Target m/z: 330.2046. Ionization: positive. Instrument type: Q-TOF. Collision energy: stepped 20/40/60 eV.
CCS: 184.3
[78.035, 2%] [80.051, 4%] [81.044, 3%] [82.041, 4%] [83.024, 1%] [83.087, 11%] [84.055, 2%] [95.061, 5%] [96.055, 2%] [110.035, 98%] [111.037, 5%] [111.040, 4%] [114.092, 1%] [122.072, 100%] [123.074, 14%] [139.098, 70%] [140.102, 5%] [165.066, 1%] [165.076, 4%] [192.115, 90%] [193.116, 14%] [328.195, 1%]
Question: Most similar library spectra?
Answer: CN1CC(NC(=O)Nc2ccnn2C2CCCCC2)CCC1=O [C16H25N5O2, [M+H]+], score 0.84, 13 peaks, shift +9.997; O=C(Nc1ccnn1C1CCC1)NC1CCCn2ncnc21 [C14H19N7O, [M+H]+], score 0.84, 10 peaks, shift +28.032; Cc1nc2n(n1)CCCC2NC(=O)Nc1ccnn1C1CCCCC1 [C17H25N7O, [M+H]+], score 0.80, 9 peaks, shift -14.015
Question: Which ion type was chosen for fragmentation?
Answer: [M+H]+
Question: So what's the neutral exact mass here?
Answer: 329.1964
Question: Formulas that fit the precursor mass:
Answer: C14H28N5O2P (-2.2 ppm), C16H23N7O (+2.8 ppm), C11H23F4N7 (+6.7 ppm), C17H28FNO4 (-8.8 ppm), C10H28ClN7O3 (+9.4 ppm); 23 CHNOPSFCl formulas within 10 ppm
Question: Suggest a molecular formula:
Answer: C16H23N7O
Question: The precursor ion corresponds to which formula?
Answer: C16H24N7O+
Question: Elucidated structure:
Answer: O=C(NCCNc1ncccn1)Nc1ccnn1C1CCCCC1
